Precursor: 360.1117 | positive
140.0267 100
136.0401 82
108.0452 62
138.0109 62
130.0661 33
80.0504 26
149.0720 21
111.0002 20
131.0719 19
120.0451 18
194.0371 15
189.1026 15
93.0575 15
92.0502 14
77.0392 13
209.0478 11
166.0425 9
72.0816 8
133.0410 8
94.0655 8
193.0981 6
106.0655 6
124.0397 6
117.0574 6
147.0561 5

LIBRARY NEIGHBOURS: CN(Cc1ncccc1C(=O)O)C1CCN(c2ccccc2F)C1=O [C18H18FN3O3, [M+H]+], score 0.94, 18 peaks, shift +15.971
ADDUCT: [M+H]+
NEUTRAL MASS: 359.1037
FORMULA: C18H18ClN3O3
PRECURSOR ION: C18H19ClN3O3+
SMILES: CN(Cc1ncccc1C(=O)O)C1CCN(c2ccccc2Cl)C1=O
NAME: 2-({[1-(2-chlorophenyl)-2-oxopyrrolidin-3-yl](methyl)amino}methyl)pyridine-3-carboxylic acid
INSTRUMENT: Bruker timsTOF Pro 2
COLLISION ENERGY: 60 eV
CCS: 181.5
